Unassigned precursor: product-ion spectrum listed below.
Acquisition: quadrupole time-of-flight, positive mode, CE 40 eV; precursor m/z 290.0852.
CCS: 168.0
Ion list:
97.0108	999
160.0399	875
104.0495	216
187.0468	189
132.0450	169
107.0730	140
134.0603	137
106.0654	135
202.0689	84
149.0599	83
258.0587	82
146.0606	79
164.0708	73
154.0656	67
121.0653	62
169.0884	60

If [M+H]+ is correct, the neutral compound is 290.0852 - 1.0073 = 289.0779 Da.
Entry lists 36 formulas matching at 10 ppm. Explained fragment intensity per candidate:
C15H15NO3S +2.3 ppm, 93%
C10H16ClN5OS +5.2 ppm, 82%
C9H16N5O2PS +5.9 ppm, 92%
C8H12FN7O2S +7.6 ppm, 93%
Candidate C15H15NO3S preferred (+2.3 ppm, RDBE 9); candidates such as C8H12FN7O2S achieve the same coverage only with more heteroatom kinds.
So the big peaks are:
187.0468 C11H9NS+, loss of C4H7O3
160.0399 C9H6NO2+, loss of C6H10OS
132.0450 C8H6NO+, loss of C7H10O2S
104.0495 C7H6N+, loss of C8H10O3S
97.0108 C5H5S+, loss of C10H11NO3
The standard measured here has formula C15H15NO3S and structure COC(=O)c1ccc(C)c(NC(=O)Cc2ccsc2)c1.
